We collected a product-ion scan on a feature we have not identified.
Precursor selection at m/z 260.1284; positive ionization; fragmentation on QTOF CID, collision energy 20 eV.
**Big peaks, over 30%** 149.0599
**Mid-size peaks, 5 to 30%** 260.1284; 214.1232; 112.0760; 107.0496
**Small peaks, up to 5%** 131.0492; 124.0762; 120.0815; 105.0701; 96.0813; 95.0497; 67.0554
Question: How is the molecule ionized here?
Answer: [M+H]+
Question: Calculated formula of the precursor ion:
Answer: C15H18NO3+
Question: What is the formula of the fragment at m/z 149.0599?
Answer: C9H9O2+
Question: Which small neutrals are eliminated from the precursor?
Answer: CH2O2 (formic acid (or H2O + CO)) to 214.1232
Question: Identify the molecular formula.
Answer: C15H17NO3
Question: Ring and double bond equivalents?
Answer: 8
Question: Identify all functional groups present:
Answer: carboxylic acid, amide, benzene ring
Question: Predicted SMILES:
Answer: O=C(O)Cc1ccc(CNC(=O)C2CC=CC2)cc1
